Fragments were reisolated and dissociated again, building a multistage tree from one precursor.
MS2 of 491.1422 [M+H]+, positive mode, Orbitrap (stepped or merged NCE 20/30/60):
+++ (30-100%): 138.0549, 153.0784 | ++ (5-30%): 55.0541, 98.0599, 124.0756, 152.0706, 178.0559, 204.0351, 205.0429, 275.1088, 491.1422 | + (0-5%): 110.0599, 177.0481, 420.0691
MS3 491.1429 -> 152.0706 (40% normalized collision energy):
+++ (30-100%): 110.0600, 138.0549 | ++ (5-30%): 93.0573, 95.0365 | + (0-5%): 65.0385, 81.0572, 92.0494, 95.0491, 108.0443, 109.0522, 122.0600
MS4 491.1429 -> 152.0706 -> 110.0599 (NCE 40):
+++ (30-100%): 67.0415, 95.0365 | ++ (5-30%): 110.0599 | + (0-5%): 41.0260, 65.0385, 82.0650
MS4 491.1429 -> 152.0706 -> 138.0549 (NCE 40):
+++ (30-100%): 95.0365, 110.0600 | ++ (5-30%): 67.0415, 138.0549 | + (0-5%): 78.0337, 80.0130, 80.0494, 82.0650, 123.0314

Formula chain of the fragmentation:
C22H27N4O5S2+ -(C14H17N3O3S2)-> C8H10NO2+ -(C2H2O)-> C6H8NO+
C22H27N4O5S2+ -(C14H17N3O3S2)-> C8H10NO2+ -(CH2)-> C7H8NO2+
Q: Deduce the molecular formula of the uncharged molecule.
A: C22H26N4O5S2
Q: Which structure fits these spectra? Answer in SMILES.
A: COc1ccc(NS(=O)(=O)c2cc(-c3nc(C)c(C(=O)N4CCCC4)s3)n(C)c2)c(OC)c1
